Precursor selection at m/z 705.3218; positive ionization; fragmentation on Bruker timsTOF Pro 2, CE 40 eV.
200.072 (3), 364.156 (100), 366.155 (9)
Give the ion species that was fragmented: [2M+Na]+. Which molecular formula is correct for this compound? C17H27NO4S. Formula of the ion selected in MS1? C34H54N2NaO8S2+. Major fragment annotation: 364.156 C17H27NNaO4S+. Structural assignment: COc1ccc(OC)c(C(C)NS(=O)(=O)CC2CCCCC2)c1.
